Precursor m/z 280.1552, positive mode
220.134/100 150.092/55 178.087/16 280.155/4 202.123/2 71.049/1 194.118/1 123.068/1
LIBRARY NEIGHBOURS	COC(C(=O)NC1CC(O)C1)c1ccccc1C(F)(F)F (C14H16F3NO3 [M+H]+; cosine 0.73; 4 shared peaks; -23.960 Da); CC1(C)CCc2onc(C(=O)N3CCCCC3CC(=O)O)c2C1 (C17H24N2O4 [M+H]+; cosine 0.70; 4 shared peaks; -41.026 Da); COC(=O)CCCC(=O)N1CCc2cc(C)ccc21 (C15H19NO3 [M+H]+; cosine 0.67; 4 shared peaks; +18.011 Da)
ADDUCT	[M+H]+
FORMULA	C15H21NO4
SMILES	N(C(=O)CCC)c1ccc(C)c(OC(C)C(=O)OC)c1
INSTRUMENT	Bruker timsTOF Pro 2
COLLISION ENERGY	20 eV
CCS	165.0
